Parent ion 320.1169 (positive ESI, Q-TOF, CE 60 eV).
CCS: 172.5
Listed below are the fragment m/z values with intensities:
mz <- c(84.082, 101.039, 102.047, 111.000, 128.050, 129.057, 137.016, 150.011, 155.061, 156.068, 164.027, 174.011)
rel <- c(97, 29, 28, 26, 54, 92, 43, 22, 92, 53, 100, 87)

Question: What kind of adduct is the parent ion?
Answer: [M+H]+
Question: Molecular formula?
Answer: C16H18ClN3O2
Question: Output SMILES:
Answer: CC1(C(=O)O)CCN(Cc2c[nH]nc2-c2cccc(Cl)c2)C1
